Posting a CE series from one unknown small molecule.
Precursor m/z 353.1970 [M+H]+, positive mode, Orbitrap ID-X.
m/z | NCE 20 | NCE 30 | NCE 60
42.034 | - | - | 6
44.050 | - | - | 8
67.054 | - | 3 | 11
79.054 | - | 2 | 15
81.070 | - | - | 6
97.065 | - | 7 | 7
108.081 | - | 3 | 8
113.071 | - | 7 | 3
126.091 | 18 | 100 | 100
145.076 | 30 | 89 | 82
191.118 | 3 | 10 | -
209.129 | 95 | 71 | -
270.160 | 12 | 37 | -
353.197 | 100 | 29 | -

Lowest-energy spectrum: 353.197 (C20H25N4O2+) on top. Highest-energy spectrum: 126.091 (C7H12NO+) on top.
{"fragments": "270.160 C16H20N3O+; 209.129 C11H17N2O2+; 145.076 C9H9N2+; 126.091 C7H12NO+; 79.054 C6H7+; 67.054 C5H7+", "formula": "C20H24N4O2", "name": "rac-(1R,2R)-2-{[(5-methyl-1,2-oxazol-3-yl)methyl]amino}-4-[(2-phenyl-1H-imidazol-1-yl)methyl]cyclopentan-1-ol", "smiles": "Cc1cc(CNC2CC(Cn3ccnc3-c3ccccc3)CC2O)no1"}
